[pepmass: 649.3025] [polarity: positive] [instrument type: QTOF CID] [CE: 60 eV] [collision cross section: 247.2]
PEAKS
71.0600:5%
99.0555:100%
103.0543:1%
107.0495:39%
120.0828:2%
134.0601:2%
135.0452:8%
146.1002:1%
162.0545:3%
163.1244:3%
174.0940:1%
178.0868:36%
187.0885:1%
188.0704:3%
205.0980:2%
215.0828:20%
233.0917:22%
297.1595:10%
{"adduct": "[2M+H]+", "formula": "C19H20N2O3", "smiles": "c1(C2C(=O)NCCN2C(=O)Cc2cccc(O)c2)ccccc1C"}
